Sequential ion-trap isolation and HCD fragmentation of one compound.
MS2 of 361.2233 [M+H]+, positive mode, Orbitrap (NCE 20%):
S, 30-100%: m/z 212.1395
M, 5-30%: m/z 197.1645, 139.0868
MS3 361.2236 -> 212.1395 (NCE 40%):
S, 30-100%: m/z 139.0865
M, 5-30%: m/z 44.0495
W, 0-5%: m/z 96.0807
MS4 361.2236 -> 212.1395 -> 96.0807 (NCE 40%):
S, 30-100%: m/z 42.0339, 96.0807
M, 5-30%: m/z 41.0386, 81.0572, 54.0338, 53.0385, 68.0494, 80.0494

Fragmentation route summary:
C19H29N4O3+ -(C9H11NO)-> C10H18N3O2+ -(C4H8N2O2)-> C6H10N+
- Best-fit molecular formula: C19H28N4O3
- Structure, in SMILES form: COc1cccc2c1CN(C(=O)NC1CCN(CC(=O)N(C)C)CC1)C2
